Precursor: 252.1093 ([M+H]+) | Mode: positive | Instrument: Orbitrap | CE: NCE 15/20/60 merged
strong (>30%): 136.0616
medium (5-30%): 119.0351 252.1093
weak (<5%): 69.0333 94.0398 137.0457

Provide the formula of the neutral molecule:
C10H13N5O3
Top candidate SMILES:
c1(N)ncnc2c1ncn2C1OC(CO)CC1O
State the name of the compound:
Cordycepin
Which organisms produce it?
Cordyceps militaris, Ophiocordyceps sinensis, Aspergillus nidulans
